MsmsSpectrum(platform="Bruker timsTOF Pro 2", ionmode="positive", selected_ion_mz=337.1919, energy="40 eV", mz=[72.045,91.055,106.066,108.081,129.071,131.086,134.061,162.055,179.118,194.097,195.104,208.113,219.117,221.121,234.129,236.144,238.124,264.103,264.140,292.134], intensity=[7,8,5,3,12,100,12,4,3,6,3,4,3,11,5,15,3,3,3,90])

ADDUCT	[M+H]+
FRAGMENTS	292.134 C19H18NO2+; 236.144 C17H18N+; 134.061 C8H8NO+; 131.086 C10H11+; 129.071 C10H9+
FORMULA	C21H24N2O2
GROUPS	amide, benzene ring
NAME	N-[5-(dimethylcarbamoyl)-2-methylphenyl]-1,2,3,4-tetrahydronaphthalene-1-carboxamide
SMILES	c1ccc2c(c1)CCCC2C(=O)Nc1cc(C(=O)N(C)C)ccc1C
